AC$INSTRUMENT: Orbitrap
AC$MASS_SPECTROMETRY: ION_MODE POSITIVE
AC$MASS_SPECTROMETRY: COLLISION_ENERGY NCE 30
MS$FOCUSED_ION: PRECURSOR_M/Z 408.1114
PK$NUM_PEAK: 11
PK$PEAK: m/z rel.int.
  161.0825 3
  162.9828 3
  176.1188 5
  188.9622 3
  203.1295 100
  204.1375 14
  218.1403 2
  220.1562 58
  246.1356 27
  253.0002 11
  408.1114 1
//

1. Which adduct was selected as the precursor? [M+H]+
2. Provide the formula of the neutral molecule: C17H19Cl2N7O
3. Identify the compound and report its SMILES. Cc1nn(C)c2nc(NNC(=O)Nc3cc(Cl)nc(Cl)c3)cc(C(C)C)c12
